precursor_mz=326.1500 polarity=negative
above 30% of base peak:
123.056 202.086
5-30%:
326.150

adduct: [M-H]-
formula: C18H21N3O3
fragments: 202.086 C12H12NO2-, 123.056 C6H7N2O-
groups: amide; benzene ring; furan
smiles: CC(=NNC(=O)CCC(=O)Nc1ccc(C)c(C)c1)c1ccco1
instrument: Orbitrap ID-X
collision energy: 15% (normalized)
